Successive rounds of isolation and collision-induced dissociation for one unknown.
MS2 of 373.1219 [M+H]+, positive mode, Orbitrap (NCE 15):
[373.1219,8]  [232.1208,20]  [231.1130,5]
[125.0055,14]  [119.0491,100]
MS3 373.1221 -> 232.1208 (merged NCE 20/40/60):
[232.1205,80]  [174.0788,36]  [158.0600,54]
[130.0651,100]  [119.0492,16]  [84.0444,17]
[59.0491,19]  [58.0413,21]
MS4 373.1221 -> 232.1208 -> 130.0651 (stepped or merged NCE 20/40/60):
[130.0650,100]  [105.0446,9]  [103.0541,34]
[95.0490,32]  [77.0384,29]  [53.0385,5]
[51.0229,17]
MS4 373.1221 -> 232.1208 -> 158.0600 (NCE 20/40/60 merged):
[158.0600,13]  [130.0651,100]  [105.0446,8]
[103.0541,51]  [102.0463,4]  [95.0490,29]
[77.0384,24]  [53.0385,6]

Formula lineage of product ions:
C19H21N2O4S+ -(C6H5O2S)-> C13H16N2O2+ -(C4H8NO2)-> C9H8N+
C19H21N2O4S+ -(C6H5O2S)-> C13H16N2O2+ -(C3H8NO)-> C10H8NO+
Q: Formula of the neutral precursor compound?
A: C19H20N2O4S
Q: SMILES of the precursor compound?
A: COCCNc1oc(-c2ccccc2C)nc1S(=O)(=O)c1ccccc1
